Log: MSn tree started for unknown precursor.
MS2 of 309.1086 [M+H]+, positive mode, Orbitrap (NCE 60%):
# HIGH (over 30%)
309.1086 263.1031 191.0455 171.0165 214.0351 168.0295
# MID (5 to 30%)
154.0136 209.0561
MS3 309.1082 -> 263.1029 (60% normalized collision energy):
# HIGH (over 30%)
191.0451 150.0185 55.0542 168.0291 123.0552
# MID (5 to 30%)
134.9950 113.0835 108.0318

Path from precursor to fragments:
C14H17N2O6+ -(CH2O2)-> C13H15N2O4+
Formula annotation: C14H16N2O6
Write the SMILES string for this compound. COc1c2n(cc(C(=O)O)c1=O)CC1OCCC(C)N1C2=O
